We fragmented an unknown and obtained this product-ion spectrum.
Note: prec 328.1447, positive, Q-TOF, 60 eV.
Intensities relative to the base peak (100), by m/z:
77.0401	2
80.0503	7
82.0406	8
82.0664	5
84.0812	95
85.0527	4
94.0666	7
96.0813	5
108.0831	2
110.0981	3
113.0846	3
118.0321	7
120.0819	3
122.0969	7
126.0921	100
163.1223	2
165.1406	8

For [M+H]+ the neutral molecule weighs 328.1447 - 1.0073 = 327.1374.
Of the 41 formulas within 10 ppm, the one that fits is C13H21N5O3S (+2.8 ppm, RDBE 6).
Fragment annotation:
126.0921 C7H12NO+, loss of C6H10N4O2S
118.0321 C4H8NOS+, loss of C9H14N4O2
94.0666 C6H8N+, loss of C7H14N4O3S
84.0812 C5H10N+, loss of C8H12N4O3S
82.0406 C3H4N3+, loss of C10H18N2O3S
Our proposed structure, CC(=O)N(CC1CCCN1S(=O)(=O)c1cnnn1C)C1CC1, matches the formula C13H21N5O3S.
